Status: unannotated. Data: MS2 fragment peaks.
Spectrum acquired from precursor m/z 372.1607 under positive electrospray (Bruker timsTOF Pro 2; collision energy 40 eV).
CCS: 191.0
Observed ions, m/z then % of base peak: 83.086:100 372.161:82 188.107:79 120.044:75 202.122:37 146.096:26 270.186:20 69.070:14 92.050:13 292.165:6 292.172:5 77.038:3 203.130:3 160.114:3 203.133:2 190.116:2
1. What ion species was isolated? [M+Na]+
2. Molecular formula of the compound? C19H27NO3S
3. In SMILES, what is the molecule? CS(=O)(=O)CC1(CC(=O)N(c2ccccc2)C2CCCCC2)CC1
